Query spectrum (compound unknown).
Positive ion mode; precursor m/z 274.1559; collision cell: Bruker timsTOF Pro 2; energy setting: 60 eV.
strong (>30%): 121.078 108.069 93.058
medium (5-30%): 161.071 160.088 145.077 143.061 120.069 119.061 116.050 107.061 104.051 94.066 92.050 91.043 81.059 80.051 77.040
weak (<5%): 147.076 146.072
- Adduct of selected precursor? [M+H]+
- Parent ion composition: C15H20N3O2+
- What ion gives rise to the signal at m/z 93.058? C6H7N+
- Elemental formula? C15H19N3O2
- Structural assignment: Cc1cc(CNc2cccc(NC(=O)C(C)C)c2)no1
- Library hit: 2-methyl-N-(3-{[(5-methyl-1,2-oxazol-3-yl)methyl]amino}phenyl)propanamide
